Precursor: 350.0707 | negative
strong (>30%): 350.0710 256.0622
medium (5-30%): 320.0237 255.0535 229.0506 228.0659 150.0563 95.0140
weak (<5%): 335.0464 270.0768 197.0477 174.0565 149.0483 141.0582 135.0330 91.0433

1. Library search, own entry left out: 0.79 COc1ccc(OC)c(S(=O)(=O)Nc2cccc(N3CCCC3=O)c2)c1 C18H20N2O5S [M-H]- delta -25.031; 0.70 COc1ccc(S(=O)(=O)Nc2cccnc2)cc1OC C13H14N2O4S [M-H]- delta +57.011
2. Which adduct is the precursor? [M-H]-
3. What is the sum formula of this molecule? C16H17NO6S
4. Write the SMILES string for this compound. COC(=O)c1cccc(NS(=O)(=O)c2cc(OC)ccc2OC)c1
5. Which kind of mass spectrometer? Bruker timsTOF Pro 2
6. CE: stepped 20/40/60 eV
7. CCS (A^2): 178.9
